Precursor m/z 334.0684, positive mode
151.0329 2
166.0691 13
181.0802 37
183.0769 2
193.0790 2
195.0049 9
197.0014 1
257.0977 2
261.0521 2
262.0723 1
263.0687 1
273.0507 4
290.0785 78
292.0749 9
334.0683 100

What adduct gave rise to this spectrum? [M+H]+. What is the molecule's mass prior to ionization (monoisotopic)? 333.0606. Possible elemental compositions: C14H15Cl2F2N3 (0.0 ppm), C15H15N3O2S2 (+1.7 ppm), C9H9F2N7O5 (-6.6 ppm); 84 CHNOPSFCl formulas within 10 ppm. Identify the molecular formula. C15H15N3O2S2. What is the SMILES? O=c1oc(-c2cccs2)nn1Cc1csc(C2CCCC2)n1. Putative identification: 3-[(2-cyclopentyl-1,3-thiazol-4-yl)methyl]-5-(thiophen-2-yl)-2,3-dihydro-1,3,4-oxadiazol-2-one. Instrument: Bruker timsTOF Pro 2. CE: 20 eV. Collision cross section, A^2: 177.5.
